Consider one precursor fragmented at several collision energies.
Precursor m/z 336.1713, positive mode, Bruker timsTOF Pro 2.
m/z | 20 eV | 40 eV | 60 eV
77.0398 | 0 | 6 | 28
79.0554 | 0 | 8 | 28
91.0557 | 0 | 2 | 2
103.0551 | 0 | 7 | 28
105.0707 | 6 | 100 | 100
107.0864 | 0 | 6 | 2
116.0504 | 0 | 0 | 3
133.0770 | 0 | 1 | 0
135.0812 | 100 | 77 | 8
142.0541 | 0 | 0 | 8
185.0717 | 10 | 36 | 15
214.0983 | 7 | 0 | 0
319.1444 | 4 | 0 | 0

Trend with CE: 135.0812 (C9H11O+) dominant early, 105.0707 (C8H9+) dominant late.
Which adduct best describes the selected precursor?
[M+H]+
Which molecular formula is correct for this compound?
C20H21N3O2
SMILES:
COc1cc(C)ccc1CNC(=O)c1cc(C)n(-c2ccccc2)n1
